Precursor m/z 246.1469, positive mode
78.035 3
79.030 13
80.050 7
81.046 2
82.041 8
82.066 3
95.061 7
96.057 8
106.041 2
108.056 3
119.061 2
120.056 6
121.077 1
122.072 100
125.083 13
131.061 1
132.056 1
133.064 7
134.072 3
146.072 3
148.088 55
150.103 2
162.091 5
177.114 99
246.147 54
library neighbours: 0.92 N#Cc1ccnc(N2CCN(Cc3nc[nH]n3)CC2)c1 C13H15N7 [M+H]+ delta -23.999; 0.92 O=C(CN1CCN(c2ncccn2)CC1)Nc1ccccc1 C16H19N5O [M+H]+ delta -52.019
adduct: [M+H]+
neutral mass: 245.1389
formula: C11H15N7
fragments: 177.114 C9H13N4+; 148.088 C8H10N3+; 125.083 C5H9N4+; 122.072 C6H8N3+; 96.057 C4H6N3+; 95.061 C5H7N2+; 82.041 C3H4N3+; 79.030 C4H3N2+
name: 2-{4-[(1H-1,2,4-triazol-3-yl)methyl]piperazin-1-yl}pyrimidine
smiles: c1cnc(N2CCN(Cc3nc[nH]n3)CC2)nc1
instrument: Bruker timsTOF Pro 2
collision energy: 20/40/60 eV combined
ccs: 156.2
